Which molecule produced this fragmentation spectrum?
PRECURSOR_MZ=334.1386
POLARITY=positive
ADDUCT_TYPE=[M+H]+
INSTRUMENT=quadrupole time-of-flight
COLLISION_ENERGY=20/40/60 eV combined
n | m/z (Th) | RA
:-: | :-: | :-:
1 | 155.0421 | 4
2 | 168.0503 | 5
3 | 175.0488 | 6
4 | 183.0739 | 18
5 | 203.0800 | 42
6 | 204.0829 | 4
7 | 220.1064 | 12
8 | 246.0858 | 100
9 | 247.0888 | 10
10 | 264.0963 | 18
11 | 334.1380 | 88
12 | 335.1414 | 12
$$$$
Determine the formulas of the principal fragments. 264.0963 C10H13F3N3O2+, 246.0858 C10H11F3N3O+, 220.1064 C9H13F3N3+, 203.0800 C9H10F3N2+, 175.0488 C7H6F3N2+
From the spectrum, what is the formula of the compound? C14H18F3N3O3
double_bond_equivalents: 6
Present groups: carbamate; piperidine; imidazole; trifluoromethyl
Write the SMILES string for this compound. O=C(OC1CCOC1)N1CCC(c2ncc(C(F)(F)F)[nH]2)CC1
